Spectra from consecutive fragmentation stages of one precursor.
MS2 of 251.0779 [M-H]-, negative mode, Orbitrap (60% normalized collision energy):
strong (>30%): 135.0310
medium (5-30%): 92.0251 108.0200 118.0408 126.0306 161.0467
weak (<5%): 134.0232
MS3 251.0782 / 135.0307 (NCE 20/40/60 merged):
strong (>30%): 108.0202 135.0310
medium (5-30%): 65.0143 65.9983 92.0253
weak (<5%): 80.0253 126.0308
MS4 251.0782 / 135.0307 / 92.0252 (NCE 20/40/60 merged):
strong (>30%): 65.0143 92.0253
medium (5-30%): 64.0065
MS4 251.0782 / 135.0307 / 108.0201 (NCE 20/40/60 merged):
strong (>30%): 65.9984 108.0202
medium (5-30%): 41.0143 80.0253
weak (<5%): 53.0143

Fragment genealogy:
C10H11N4O4-, minus C5H8O3 gives C5H3N4O-, minus CHNO gives C4H2N3-
C10H11N4O4-, minus C5H8O3 gives C5H3N4O-, minus CHN gives C4H2N3O-
- Which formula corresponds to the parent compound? C10H12N4O4
- What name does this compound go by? 2'-Deoxyinosine
- 2D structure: O=c1nc[nH]c2c1ncn2C1CC(O)C(CO)O1
- Organisms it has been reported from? Homo sapiens
